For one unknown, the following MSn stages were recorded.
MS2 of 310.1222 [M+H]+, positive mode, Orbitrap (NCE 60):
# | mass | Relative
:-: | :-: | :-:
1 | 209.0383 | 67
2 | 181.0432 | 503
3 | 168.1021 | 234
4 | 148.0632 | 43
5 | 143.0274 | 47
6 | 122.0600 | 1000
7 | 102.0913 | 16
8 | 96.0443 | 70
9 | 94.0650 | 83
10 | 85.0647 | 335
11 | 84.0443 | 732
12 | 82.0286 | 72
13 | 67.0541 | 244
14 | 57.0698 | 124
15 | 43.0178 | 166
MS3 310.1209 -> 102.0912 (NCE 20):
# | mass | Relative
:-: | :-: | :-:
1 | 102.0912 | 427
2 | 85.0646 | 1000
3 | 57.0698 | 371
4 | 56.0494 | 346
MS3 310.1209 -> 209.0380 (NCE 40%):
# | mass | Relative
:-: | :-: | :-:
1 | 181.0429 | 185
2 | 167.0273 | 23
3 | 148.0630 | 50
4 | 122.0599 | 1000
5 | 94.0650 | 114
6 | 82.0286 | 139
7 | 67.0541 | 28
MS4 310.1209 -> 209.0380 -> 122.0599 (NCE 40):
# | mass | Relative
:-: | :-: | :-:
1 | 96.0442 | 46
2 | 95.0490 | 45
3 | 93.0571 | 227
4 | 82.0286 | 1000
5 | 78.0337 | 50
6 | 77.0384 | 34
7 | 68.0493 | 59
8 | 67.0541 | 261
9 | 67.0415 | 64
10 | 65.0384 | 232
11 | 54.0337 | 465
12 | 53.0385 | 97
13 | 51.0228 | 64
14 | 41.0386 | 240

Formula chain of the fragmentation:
C14H20N3O3S+ -(C9H8N2O2S)-> C5H12NO+
C14H20N3O3S+ -(C5H11NO)-> C9H9N2O2S+ -(C2HNOS)-> C7H8NO+
Formula: C14H19N3O3S
Smiles: Cc1cnc2n(c1=O)C(CC(=O)NCC1CCCO1)CS2
